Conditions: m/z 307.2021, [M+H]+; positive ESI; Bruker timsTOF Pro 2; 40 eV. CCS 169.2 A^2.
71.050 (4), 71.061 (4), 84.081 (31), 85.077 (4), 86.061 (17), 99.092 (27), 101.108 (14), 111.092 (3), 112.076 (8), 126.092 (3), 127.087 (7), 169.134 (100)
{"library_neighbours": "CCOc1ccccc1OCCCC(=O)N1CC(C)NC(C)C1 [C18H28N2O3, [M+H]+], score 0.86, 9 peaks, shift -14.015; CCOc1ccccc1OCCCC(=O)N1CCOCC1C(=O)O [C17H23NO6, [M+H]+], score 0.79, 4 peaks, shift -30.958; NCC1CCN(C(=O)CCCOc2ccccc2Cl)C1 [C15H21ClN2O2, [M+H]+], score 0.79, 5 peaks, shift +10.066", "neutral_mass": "306.1943", "formula": "C17H26N2O3", "fragments": "169.134 C9H17N2O+; 127.087 C6H11N2O+; 112.076 C6H10NO+; 101.108 C5H13N2+; 99.092 C5H11N2+; 86.061 C4H8NO+; 84.081 C5H10N+; 71.050 C4H7O+", "name": "4-(2-ethoxyphenoxy)-1-(2-methylpiperazin-1-yl)butan-1-one", "smiles": "CCOc1ccccc1OCCCC(=O)N1CCNCC1C"}
